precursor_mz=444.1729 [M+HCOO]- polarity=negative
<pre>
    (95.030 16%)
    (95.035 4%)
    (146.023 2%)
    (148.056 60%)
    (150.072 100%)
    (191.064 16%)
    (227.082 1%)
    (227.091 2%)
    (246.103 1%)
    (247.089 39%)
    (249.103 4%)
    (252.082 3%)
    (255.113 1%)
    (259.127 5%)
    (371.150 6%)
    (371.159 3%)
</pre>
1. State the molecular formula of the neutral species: C22H23F2N3O2
2. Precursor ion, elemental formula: C23H24F2N3O4-
3. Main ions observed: 247.089 C13H12FN2O2-; 150.072 C9H9FN-; 148.056 C9H7FN-
4. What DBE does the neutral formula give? 12
5. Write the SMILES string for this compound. O=C(NC1CCN(C(=O)c2ccccc2F)CC1)NC1CC1c1cccc(F)c1
6. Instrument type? Bruker timsTOF Pro 2
7. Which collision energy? 40 eV
8. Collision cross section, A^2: 215.9
